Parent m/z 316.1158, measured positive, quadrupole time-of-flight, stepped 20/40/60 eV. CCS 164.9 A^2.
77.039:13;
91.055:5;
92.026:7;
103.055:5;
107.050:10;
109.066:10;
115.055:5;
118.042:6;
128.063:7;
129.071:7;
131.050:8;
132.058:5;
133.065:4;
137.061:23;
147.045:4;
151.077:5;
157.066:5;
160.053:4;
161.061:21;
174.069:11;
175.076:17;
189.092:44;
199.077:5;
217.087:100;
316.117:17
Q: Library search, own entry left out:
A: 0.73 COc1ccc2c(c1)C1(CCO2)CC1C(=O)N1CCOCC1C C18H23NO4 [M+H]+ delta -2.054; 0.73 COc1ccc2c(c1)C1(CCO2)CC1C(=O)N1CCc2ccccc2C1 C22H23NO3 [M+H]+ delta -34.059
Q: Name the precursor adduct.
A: [M+H]+
Q: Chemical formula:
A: C15H16F3NO3
Q: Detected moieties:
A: amide; methoxy; benzene ring; trifluoromethyl
Q: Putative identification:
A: (2'S,4R)-6-methoxy-N-(2,2,2-trifluoroethyl)-2,3-dihydrospiro[1-benzopyran-4,1'-cyclopropane]-2'-carboxamide
Q: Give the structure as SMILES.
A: FC(F)(F)CNC(=O)C1CC12CCOc1ccc(OC)cc12
